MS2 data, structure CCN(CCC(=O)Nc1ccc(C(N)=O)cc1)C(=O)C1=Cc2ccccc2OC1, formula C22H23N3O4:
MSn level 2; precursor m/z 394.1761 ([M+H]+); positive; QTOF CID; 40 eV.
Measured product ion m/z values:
Strong (30-100%)	159.0446 [C10H7O2+]
Medium (5-30%)	115.0546 [C9H7+] / 131.0497 [C9H7O+]
Weak (0-5%)	161.0716 [C9H9N2O+]
